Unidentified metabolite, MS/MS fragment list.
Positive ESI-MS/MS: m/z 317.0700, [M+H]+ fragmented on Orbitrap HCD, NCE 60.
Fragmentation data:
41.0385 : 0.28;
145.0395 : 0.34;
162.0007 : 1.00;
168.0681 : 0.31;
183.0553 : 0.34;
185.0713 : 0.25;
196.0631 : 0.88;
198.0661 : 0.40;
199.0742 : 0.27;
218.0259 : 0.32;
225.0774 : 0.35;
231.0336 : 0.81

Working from [M+H]+: M = 317.0700 - 1.0073 = 316.0627 Da.
Of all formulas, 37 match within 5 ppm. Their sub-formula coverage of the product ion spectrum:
C14H12N4O3S -0.9 ppm, 100%
C9H13ClN8OS +1.8 ppm, 94%
C7H18ClN6O2PS -3.4 ppm, 84%
C14H12N4O3S (-0.9 ppm, RDBE 11) gives the best fit to the product ions.
Assign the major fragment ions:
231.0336 C10H7N4OS+, loss of C4H6O2
225.0774 C12H9N4O+, loss of C2H4O2S
41.0385 C3H5+, loss of C11H8N4O3S
Result: [(4-allyl-5-oxo-4,5-dihydro[1,2,4]triazolo[4,3-a]quinazolin-1-yl)thio]acetic acid | C14H12N4O3S | n1nc2n(CC=C)c(=O)c3ccccc3n2c1SCC(=O)O
